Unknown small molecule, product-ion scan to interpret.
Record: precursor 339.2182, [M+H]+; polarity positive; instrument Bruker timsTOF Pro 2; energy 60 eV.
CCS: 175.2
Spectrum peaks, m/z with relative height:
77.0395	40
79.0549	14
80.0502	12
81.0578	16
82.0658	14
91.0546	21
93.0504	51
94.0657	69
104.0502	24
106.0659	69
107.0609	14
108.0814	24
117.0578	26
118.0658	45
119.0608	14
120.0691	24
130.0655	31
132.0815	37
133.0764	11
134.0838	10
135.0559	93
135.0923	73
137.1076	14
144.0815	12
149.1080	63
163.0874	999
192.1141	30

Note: [M+H]+ assumed; M = 339.2182 - 1.0073 = 338.2109 Da.
Candidates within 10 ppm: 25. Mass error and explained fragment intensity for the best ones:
C20H26N4O +0.8 ppm, 95%
C17H27FN4O2 -2.6 ppm, 95%
C18H31N2O2P -4.1 ppm, 95%
C19H31ClN2O -4.6 ppm, 91%
C17H30N4OS -9.2 ppm, 95%
Parsimony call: C20H26N4O (+0.8 ppm, RDBE 10) beats C17H27FN4O2, which covers the fragments equally but needs more heteroatom kinds.
Peak-by-peak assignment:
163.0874 C9H11N2O+, loss of C11H16N2
149.1080 C9H13N2+, loss of C11H14N2O
135.0923 C8H11N2+, loss of C12H16N2O
135.0559 C7H7N2O+, loss of C13H20N2
132.0815 C9H10N+, loss of C11H17N3O
118.0658 C8H8N+, loss of C12H19N3O
106.0659 C7H8N+, loss of C13H19N3O
94.0657 C6H8N+, loss of C14H19N3O
77.0395 C6H5+, loss of C14H22N4O; phenyl
Cleavage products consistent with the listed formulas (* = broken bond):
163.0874 *C(=O)c1c2c(nn1C)CCCC2
135.0923 *c1c2c(nn1C)CCCC2
106.0659 *C(*)Nc1ccccc1
94.0657 *Nc1ccccc1
In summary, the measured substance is Cn1nc2c(c1C(=O)N1CCCC(Nc3ccccc3)C1)CCCC2, of composition C20H26N4O.
